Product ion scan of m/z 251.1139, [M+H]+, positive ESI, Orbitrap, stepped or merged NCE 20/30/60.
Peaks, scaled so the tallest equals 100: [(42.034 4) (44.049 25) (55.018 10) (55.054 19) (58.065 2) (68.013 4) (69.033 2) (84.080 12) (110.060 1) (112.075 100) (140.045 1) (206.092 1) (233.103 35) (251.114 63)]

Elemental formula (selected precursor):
C11H15N4O3+
Q: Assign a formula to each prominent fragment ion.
233.103 C11H13N4O2+; 112.075 C6H10NO+; 84.080 C5H10N+; 55.054 C4H7+; 44.049 C2H6N+
Molecular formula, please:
C11H14N4O3
RDB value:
7
Structure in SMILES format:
CN1CCC(CNC(=O)c2cc(=O)[nH]cn2)C1=O
